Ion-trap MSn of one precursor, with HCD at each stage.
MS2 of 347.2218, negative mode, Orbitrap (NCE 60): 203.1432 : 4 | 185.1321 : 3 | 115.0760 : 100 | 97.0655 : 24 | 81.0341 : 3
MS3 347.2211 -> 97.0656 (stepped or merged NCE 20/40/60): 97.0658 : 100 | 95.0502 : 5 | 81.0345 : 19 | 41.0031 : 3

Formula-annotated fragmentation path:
C21H31O4- -(C15H22O3)-> C6H9O-
The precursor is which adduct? [M-H]-. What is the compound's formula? C21H32O4. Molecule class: Sesquiterpenoids. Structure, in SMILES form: C=C(C(=O)O)C1CC(OC(=O)CC(C)CC)C2(C)CCCC(=C)C2C1.
